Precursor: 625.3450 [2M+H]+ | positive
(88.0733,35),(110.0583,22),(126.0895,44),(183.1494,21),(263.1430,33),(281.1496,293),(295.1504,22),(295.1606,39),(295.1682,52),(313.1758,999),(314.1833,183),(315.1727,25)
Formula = C15H24N2O5
Precursor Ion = C30H49N4O10+
Fragments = 313.1758 C15H25N2O5+, 281.1496 C14H21N2O4+, 126.0895 C7H12NO+
Smiles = COCCN1CC(C(=O)NC2CCC(C(=O)O)CC2)CC1=O
Name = 4-[1-(2-methoxyethyl)-5-oxopyrrolidine-3-amido]cyclohexane-1-carboxylic acid
Instrument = Bruker timsTOF Pro 2
Collision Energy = 40 eV
Ccs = 243.2
